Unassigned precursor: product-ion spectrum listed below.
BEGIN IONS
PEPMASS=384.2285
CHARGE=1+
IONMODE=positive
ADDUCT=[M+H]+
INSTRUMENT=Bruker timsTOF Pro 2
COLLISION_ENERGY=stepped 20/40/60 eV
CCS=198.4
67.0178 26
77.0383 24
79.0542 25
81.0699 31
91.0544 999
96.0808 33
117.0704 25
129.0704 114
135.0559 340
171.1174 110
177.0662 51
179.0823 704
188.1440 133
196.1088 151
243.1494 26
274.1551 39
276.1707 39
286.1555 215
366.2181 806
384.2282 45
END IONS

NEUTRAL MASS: 383.2209
PRECURSOR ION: C22H30N3O3+
FRAGMENTS: 366.2181 C22H28N3O2+, 179.0823 C9H11N2O2+, 91.0544 C7H7+
NEUTRAL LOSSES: H2O (water) to 366.2181
DIAGNOSTIC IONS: 91.0544 = benzyl/tropylium
FORMULA: C22H29N3O3
RDBE: 10
GROUPS: amide; alcohol; benzene ring; pyrazole
SMILES: CC1Cc2c(C(=O)N(Cc3ccccc3)CC3(O)CCCC3)n[nH]c2C(C)O1
